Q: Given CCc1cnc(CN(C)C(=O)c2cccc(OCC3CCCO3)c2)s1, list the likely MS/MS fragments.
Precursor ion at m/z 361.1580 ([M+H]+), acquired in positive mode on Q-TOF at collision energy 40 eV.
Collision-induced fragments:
#1 121.0292 [999]
#2 205.0865 [942]
#3 126.0380 [352]
#4 93.0342 [147]
#5 99.0272 [124]
#6 246.0589 [43]
#7 133.0655 [35]
#8 85.0656 [34]
#9 330.1161 [25]
#10 152.0716 [20]
